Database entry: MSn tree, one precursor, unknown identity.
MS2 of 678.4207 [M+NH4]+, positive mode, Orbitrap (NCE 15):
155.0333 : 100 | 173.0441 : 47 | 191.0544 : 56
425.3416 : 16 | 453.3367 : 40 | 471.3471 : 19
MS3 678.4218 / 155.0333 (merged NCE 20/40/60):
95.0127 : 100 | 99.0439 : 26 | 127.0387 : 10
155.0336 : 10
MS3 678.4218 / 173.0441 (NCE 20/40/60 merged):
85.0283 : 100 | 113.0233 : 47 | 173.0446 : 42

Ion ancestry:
C37H60NO10+, minus C30H53NO6 gives C7H7O4+
C37H60NO10+, minus C30H51NO5 gives C7H9O5+
{"formula": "C37H56O10", "class": "Lipids and lipid-like molecules / Prenol lipids", "smiles": "COC(=O)C1OC(OC2CCC3(C)C(CCC4(C)C3CC=C3C5CC(C)(C)CCC5(C(=O)O)CCC34C)C2(C)C=O)C(O)C(O)C1O", "name": "gypsogenin-3-O-glucuronide", "reported_from": "Silene vulgaris"}
